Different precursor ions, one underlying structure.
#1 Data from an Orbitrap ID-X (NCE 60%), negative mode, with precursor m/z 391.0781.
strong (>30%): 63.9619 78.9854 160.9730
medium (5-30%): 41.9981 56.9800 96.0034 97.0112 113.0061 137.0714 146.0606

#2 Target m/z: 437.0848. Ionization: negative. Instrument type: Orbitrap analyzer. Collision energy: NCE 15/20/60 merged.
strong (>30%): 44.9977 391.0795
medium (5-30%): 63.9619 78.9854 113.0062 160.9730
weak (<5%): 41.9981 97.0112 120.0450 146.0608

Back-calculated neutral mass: 392.0854 from 391.0781 as [M-H]-, 392.0866 from 437.0848 as [M+HCOO]-.
1. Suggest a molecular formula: C18H20N2O4S2
2. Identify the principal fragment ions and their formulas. from the [M+HCOO]- precursor, 391.0795 C18H19N2O4S2-; 160.9730 C5H5O2S2-; 113.0062 C5H5OS-; 78.9854 CH3O2S-; 63.9619 O2S-
3. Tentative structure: CS(=O)(=O)c1csc(C(=O)N2CCC(NC(=O)c3ccccc3)CC2)c1
